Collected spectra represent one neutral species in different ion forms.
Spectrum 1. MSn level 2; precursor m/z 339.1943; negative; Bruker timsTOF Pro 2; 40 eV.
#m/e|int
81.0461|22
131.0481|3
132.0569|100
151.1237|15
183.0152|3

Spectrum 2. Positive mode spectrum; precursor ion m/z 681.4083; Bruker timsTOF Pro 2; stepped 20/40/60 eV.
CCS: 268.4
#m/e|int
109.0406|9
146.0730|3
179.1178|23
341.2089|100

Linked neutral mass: 340.2016 from 339.1943 as [M-H]-, 340.2005 from 681.4083 as [2M+H]+
- So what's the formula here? C18H24N6O
- Major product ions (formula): from the [M-H]- precursor, 151.1237 C9H15N2-, 132.0569 C7H6N3-, 81.0461 C4H5N2-
- Structure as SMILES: CCC(CC)n1ncc(C(=O)NCc2nnc3ccc(C)cn23)c1C
